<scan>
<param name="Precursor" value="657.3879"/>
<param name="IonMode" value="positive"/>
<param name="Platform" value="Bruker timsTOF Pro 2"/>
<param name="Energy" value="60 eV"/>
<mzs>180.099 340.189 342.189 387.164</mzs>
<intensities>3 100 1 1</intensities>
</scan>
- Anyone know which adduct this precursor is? [2M+Na]+
- What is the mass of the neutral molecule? 317.1991
- Can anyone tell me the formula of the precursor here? C38H54N2NaO6+
- What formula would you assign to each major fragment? 340.189 C19H27NNaO3+, 180.099 C8H15NNaO2+
- Identify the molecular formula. C19H27NO3
- Determine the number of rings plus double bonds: 7
- Which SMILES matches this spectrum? O=C(CC1(O)CCCCC1)NC1(c2ccccc2)CCOCC1
- Can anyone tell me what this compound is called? 2-(1-hydroxycyclohexyl)-N-(4-phenyloxan-4-yl)acetamide
